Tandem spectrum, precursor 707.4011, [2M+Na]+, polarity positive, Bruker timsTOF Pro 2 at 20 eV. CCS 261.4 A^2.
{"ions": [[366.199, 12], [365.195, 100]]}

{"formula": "C19H26N4O2"}
